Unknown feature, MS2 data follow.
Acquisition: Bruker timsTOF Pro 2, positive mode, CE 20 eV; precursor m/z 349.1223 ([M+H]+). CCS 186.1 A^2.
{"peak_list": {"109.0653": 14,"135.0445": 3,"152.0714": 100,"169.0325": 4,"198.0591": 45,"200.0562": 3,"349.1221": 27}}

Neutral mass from [M+H]+: 349.1223 - 1.0073 = 348.1150 Da.
formula_candidates=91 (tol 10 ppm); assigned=C17H20N2O4S; error=+1.9 ppm; rdbe=9
Interpretation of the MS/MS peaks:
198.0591 C9H12NO2S+, loss of C8H9NO2
169.0325 C8H9O2S+, loss of C9H12N2O2
152.0714 C8H10NO2+, loss of C9H11NO2S
109.0653 C7H9O+, loss of C10H12N2O3S
Compound: c1(C(C)NC(=O)c2ccc(C)c(O)c2)cccc(S(=O)(=O)NC)c1; Formula: C17H20N2O4S
